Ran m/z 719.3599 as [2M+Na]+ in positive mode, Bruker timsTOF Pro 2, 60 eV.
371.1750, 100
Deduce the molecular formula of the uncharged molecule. C19H25FN2O3.
